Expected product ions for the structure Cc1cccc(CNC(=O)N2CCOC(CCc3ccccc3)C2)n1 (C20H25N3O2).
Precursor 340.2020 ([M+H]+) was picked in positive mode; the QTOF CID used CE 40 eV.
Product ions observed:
mz,intensity,formula
77.040,33,C6H5+
79.055,48,C6H7+
91.055,27,C7H7+
106.066,999,C7H8N+
124.077,30,C7H10NO+
131.087,154,C10H11+
149.072,872,C8H9N2O+
192.139,46,C12H18NO+
CCS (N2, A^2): 181.5
